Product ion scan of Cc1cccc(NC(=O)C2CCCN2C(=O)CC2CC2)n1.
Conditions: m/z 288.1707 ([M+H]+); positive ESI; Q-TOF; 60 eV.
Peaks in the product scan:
weak (<5%) | 68.0502, 135.0567
strong (>30%) | 70.0661, 92.0502, 109.0771
Collision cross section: 169.0
